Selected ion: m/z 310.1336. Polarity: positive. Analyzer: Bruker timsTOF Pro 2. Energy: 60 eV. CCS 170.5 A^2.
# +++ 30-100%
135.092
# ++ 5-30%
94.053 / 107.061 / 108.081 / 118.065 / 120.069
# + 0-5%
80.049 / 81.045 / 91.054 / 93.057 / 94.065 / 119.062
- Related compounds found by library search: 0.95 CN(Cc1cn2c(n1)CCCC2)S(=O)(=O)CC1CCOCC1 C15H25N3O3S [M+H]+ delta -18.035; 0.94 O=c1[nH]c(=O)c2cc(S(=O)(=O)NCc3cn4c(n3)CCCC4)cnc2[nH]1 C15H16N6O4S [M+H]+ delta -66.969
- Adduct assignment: [M+H]+
- From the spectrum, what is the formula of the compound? C13H19N5O2S
- Can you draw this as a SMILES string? n1c(S(=O)(=O)NCc2cn3c(n2)CCCC3)cn(C)c1C
